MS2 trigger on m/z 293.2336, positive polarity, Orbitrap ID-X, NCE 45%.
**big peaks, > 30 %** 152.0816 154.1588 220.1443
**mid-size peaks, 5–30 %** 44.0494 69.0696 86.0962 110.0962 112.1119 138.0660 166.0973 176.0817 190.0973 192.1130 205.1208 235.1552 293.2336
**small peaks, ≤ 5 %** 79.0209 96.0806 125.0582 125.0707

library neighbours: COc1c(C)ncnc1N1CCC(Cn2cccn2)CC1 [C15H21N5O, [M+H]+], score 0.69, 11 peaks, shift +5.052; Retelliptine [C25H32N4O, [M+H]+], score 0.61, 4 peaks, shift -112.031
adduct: [M+H]+
candidate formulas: C16H28N4O (0.0 ppm), C13H29FN4O2 (-3.9 ppm), C15H32O5 (+4.6 ppm)
formula: C16H28N4O
precursor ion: C16H29N4O+
fragments: 220.1443 C12H18N3O+; 154.1588 C10H20N+; 152.0816 C7H10N3O+
rdbe: 5
smiles: O(C)c1c(C)ncnc1N1CCC(CN(C)C(C)C)CC1
